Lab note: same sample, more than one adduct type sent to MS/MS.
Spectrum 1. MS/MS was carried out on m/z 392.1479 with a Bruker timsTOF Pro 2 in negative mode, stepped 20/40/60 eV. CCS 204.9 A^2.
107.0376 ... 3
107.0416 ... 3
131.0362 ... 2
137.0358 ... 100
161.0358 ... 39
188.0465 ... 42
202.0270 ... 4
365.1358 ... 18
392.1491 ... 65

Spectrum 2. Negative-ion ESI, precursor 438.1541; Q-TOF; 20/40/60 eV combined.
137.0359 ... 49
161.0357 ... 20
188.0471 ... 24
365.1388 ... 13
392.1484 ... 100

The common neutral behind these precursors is 393.1552 from 392.1479 as [M-H]-, 393.1559 from 438.1541 as [M+HCOO]-.
1. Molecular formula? C19H19N7O3
2. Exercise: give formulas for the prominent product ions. from the [M+HCOO]- precursor, 392.1484 C19H18N7O3-, 365.1388 C18H17N6O3-, 188.0471 C9H6N3O2-
3. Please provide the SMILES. O=C(NC1CCN(c2ncccn2)CC1)c1cnn(-c2ccc([N+](=O)[O-])cc2)c1
